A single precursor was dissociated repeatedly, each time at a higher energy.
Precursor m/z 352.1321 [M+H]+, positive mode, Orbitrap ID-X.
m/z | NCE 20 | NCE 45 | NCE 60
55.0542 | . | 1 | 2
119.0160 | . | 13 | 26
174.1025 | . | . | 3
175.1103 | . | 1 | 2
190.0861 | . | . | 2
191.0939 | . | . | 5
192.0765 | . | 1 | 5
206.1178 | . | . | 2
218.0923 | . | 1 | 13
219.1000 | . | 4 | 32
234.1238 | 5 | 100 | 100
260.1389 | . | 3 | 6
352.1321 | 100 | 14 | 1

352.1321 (C16H22N3O4S+) is most intense at low collision energy but is overtaken by 234.1238 (C12H16N3O2+) at high collision energy.
Formula: C16H21N3O4S. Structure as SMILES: COC(=O)c1cc(C(C)C)nc2c1c(C)nn2C1CCS(=O)(=O)C1.
